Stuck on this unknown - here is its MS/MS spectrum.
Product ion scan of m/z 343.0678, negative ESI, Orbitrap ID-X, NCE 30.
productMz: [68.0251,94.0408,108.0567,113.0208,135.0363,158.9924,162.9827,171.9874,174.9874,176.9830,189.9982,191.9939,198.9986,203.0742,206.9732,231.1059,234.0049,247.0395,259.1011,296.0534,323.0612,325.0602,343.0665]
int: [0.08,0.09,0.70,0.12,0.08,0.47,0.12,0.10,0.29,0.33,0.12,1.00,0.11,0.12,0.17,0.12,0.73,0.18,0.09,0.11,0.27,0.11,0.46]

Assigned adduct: [M-H]-. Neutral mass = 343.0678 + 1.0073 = 344.0751 Da.
Searched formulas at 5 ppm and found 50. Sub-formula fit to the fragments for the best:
C13H14F2N4O3S -1.1 ppm, 96%
C8H15ClF2N8OS +1.3 ppm, 81%
C15H12N4O6 -1.8 ppm, 83%
C14H15F2N2O4P +3.9 ppm, 75%
m/z 323.0612 fits C13H12FN4O3S- from C13H14F2N4O3S but has no sub-formula in C15H12N4O6.
best_formula=C13H14F2N4O3S ppm_error=-1.1 rdbe=8
Consistent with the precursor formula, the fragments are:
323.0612 C13H12FN4O3S-, loss of hydrogen fluoride (FH)
234.0049 C8H6F2NO3S-, loss of C5H7N3
191.9939 C6H4F2NO2S-, loss of C7H9N3O
176.9830 C6H3F2O2S-, loss of C7H10N4O
158.9924 C6H4FO2S-, loss of C7H9FN4O
113.0208 C6H3F2-, loss of C7H10N4O3S
108.0567 C5H6N3-, loss of C8H7F2NO3S
Fragments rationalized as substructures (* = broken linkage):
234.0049 *OC(*)CNS(=O)(=O)c1ccc(F)cc1F
191.9939 *NS(=O)(=O)c1ccc(F)cc1F
176.9830 *S(=O)(=O)c1ccc(F)cc1F
113.0208 *c1ccc(F)cc1F
Answer: C13H14F2N4O3S, O=S(=O)(NCC1CCC(c2ncn[nH]2)O1)c1ccc(F)cc1F
